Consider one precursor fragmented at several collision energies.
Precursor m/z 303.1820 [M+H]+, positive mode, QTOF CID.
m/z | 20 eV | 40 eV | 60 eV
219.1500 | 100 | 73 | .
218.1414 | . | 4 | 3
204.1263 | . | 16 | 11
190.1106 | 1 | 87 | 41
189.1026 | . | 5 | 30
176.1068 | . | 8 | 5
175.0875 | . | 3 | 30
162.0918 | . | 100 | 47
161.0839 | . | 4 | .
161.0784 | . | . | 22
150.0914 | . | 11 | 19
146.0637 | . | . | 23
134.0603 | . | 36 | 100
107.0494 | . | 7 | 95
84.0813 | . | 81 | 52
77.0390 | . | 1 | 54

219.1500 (C13H19N2O+) is most intense at low collision energy but is overtaken by 134.0603 (C8H8NO+) at high collision energy.
Annotated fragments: 219.1500 C13H19N2O+; 204.1263 C12H16N2O+; 190.1106 C11H14N2O+; 189.1026 C11H13N2O+; 175.0875 C10H11N2O+; 162.0918 C10H12NO+; 150.0914 C9H12NO+; 134.0603 C8H8NO+
Determine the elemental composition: C16H22N4O2
Structure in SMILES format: COc1cccc(N2CCN(C(C)c3nnc(C)o3)CC2)c1
Can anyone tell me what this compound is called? 1-(3-methoxyphenyl)-4-[1-(5-methyl-1,3,4-oxadiazol-2-yl)ethyl]piperazine
